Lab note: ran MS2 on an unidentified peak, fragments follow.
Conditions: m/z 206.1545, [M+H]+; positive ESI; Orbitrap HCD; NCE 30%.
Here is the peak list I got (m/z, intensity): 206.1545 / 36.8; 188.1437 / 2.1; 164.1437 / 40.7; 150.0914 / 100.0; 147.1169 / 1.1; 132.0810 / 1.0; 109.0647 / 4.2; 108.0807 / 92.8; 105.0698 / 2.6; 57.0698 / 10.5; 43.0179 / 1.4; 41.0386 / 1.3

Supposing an [M+H]+ ion, M works out to 206.1545 - 1.0073 = 205.1472 Da.
There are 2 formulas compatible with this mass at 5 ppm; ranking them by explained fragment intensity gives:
C13H19NO +2.7 ppm, 100%
C10H20FNO2 -2.8 ppm, 6%
Flag: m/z 147.1169 has no C10H20FNO2-derived formula; C13H19NO gives C11H15+.
Final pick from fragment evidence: C13H19NO, at +2.7 ppm, RDBE 5.
Candidate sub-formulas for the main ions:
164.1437 C11H18N+, loss of ketene (C2H2O)
150.0914 C9H12NO+, loss of butene (C4H8)
108.0807 C7H10N+, loss of C6H10O
57.0698 C4H9+, loss of C9H11NO; butyl cation
Bond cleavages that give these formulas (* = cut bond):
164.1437 *Nc1ccc(CCCC)cc1C
150.0914 *c1ccc(NC(C)=O)c(C)c1
108.0807 *Nc1ccc(*)cc1C
57.0698 *CCCC
Note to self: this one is N(C(C)=O)c1ccc(CCCC)cc1C, C13H19NO.
